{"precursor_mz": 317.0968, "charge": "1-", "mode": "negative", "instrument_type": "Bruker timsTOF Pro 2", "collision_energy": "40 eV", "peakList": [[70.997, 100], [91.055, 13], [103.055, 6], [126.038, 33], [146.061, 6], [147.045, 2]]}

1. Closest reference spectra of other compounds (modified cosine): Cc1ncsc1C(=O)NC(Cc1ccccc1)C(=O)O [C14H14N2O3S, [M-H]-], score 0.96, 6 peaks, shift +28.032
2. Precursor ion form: [M-H]-
3. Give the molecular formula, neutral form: C16H18N2O3S
4. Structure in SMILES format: CCc1nc(C)c(C(=O)NC(Cc2ccccc2)C(=O)O)s1
